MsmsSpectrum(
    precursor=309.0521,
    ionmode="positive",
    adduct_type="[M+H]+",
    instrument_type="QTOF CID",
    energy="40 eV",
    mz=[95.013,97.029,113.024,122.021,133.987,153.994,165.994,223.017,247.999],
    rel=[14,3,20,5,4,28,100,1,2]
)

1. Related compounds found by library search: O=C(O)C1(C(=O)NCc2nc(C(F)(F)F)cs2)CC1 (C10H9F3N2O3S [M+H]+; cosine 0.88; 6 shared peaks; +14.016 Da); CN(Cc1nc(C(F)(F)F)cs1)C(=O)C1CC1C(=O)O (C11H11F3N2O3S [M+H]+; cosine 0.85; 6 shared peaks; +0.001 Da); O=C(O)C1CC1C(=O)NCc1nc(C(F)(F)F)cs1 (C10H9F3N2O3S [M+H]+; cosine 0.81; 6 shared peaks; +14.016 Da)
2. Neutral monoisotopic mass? 308.0442
3. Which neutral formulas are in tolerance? C11H11F3N2O3S (+1.9 ppm), C8H18ClFN2O3S2 (+5.5 ppm), C14H10F2N2O2S (+5.6 ppm); 84 CHNOPSFCl formulas within 10 ppm
4. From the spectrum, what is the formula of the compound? C11H11F3N2O3S
5. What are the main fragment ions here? 133.987 C4H2F2NS+; 113.024 C5H5O3+; 97.029 C5H5O2+
6. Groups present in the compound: carboxylic acid, amide, thiazole, trifluoromethyl
7. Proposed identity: 1-[methyl({[4-(trifluoromethyl)-1,3-thiazol-2-yl]methyl})carbamoyl]cyclopropane-1-carboxylic acid
8. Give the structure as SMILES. CN(Cc1nc(C(F)(F)F)cs1)C(=O)C1(C(=O)O)CC1
